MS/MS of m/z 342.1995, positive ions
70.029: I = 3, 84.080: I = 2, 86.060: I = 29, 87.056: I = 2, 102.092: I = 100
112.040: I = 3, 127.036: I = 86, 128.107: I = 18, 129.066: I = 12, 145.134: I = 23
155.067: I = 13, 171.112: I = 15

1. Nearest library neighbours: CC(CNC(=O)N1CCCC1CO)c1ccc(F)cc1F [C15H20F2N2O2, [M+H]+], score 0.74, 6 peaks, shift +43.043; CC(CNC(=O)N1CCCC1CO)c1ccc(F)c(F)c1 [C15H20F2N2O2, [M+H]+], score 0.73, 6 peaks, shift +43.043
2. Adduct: [M+H]+
3. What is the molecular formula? C17H25F2N3O2
4. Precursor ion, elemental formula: C17H26F2N3O2+
5. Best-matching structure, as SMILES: C(C)C(NC(=O)NC(C)CC(=O)NC(C)C)c1cc(F)ccc1F
6. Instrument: Bruker timsTOF Pro 2
7. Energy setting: 40 eV
8. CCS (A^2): 183.8
